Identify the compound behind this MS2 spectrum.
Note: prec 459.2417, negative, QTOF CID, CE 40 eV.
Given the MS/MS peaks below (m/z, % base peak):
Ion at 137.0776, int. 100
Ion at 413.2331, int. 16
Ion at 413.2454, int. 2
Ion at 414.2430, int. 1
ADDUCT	[M+HCOO]-
FORMULA	C23H31FN4O2
SMILES	Cn1cc(C2C(CNC(=O)C(C)(C)c3cccc(F)c3)CC(=O)N2C(C)(C)C)cn1
